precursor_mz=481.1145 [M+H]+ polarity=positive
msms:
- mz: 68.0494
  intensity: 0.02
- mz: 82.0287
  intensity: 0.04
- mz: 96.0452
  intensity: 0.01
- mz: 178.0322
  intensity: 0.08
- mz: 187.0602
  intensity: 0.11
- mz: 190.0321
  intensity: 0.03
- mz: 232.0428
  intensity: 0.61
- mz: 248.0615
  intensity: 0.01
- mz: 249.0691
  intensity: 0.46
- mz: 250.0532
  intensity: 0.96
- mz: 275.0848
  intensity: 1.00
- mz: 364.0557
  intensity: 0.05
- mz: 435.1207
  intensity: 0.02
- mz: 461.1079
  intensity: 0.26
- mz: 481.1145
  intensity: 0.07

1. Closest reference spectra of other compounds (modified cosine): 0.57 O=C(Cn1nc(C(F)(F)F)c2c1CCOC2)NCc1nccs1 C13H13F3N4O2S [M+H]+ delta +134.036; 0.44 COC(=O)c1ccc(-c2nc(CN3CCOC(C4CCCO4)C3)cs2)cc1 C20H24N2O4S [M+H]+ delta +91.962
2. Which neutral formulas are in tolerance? C23H26Cl2F4S (+0.8 ppm), C19H16N10O4S (-0.9 ppm), C21H19F3N4O4S (-1.4 ppm), C22H23F2N2O4PS (-2.5 ppm), C18H20F4N4O5S (-3.8 ppm); 225 CHNOPSFCl formulas within 5 ppm
3. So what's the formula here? C21H19F3N4O4S
4. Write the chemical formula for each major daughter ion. 461.1079 C21H19F2N4O4S+, 364.0557 C16H12F2N3O3S+, 275.0848 C14H15N2O2S+, 249.0691 C12H13N2O2S+, 232.0428 C12H10NO2S+, 82.0287 C4H4NO+
5. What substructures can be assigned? amide; aniline nitrogen; nitro; thioether; benzene ring; trifluoromethyl
6. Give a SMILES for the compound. Cc1cc(CSc2ccccc2C(=O)NCCNc2ccc(C(F)(F)F)cc2[N+](=O)[O-])on1
7. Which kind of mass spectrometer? Orbitrap ID-X
8. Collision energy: NCE 15%
